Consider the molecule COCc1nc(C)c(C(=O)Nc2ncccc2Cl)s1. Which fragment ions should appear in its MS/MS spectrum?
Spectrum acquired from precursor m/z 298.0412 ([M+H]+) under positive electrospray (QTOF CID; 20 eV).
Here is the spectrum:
mz=112.022; I=19; ann=C5H6NS+
mz=170.028; I=100; ann=C7H8NO2S+
mz=266.015; I=20; ann=C11H9ClN3OS+
mz=280.031; I=7; ann=C12H11ClN3OS+
mz=298.042; I=46; ann=C12H13ClN3O2S+
